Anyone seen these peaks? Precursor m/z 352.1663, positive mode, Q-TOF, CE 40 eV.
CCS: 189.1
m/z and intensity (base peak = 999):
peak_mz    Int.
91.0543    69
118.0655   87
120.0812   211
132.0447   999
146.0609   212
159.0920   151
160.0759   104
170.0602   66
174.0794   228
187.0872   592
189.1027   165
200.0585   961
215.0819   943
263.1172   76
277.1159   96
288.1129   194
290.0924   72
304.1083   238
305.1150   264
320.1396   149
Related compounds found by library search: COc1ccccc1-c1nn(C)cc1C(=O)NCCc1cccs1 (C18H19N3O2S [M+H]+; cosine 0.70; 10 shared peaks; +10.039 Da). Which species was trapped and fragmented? [M+H]+. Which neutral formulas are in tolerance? C20H21N3O3 (+2.1 ppm), C12H25N5O5S (+3.9 ppm), C12H26ClN7OS (-5.1 ppm); 51 CHNOPSFCl formulas within 10 ppm. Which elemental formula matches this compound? C20H21N3O3. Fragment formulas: 304.1083 C18H14N3O2+, 215.0819 C12H11N2O2+, 200.0585 C11H8N2O2+, 187.0872 C11H11N2O+, 174.0794 C10H10N2O+, 146.0609 C9H8NO+, 132.0447 C8H6NO+, 120.0812 C8H10N+. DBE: 12. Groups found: amide, methoxy, benzene ring, pyrazole. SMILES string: COCc1cccc(NC(=O)c2cn(C)nc2-c2ccccc2OC)c1.
